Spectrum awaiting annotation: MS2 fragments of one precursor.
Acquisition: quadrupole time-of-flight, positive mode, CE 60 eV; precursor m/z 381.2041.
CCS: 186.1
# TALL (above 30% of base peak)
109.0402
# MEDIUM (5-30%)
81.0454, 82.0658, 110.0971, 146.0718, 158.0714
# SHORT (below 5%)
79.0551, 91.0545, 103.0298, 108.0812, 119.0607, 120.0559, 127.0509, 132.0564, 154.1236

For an [M+H]+ ion, the uncharged species has mass 381.2041 - 1.0073 = 380.1968 Da.
Tolerance 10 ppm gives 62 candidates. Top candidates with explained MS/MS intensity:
C17H25FN6O3 -1.0 ppm, 100%
C20H24N6O2 +2.0 ppm, 100%
C18H29N4O3P -2.4 ppm, 100%
C19H28N2O6 +5.5 ppm, 100%
Fragment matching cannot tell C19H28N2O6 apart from C20H24N6O2; the correct formula is C20H24N6O2 (+2.0 ppm, RDBE 12).
Consistent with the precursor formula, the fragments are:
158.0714 C9H8N3+, loss of C11H17N3O2
146.0718 C8H8N3+, loss of C12H17N3O2
110.0971 C7H12N+, loss of C13H13N5O2
109.0402 C5H5N2O+, loss of C15H20N4O
82.0658 C5H8N+, loss of C15H17N5O2
81.0454 C4H5N2+, loss of C16H20N4O2
Candidate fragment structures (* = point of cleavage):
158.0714 *CCC(*)Nc1ccc(C#N)cn1
146.0718 *CC(*)Nc1ccc(C#N)cn1
109.0402 *C(=O)c1c[nH]c(C)n1
82.0658 *C1CCN(*)CC1
Answer: C20H24N6O2, Cc1nc(C(=O)N2CCC(C3OCCC3Nc3ccc(C#N)cn3)CC2)c[nH]1
Caveat: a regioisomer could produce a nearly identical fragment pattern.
